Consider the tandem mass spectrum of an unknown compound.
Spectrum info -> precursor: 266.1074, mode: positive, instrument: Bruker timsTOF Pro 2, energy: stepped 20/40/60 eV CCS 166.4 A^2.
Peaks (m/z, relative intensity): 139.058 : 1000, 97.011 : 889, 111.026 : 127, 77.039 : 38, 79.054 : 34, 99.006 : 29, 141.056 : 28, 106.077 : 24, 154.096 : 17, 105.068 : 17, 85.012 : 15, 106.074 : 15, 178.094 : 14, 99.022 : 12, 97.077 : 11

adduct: [M+H]+
formula: C11H15N5OS
smiles: CC(C)C(NC(=O)Cn1cnnn1)c1cccs1
